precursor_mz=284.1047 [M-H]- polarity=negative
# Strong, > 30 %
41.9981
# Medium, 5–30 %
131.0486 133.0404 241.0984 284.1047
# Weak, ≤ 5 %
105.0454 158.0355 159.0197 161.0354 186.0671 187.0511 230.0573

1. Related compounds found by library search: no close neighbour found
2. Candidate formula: C15H15N3O3
3. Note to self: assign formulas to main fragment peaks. 186.0671 C10H8N3O-, 159.0197 C8H3N2O2-, 133.0404 C7H5N2O-, 131.0486 C7H5N3-, 41.9981 CNO-
4. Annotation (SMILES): c1cc(-c2noc(=O)[nH]2)ccc1NC(=O)C1CC=CCC1
5. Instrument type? Orbitrap ID-X
6. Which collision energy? NCE 45%
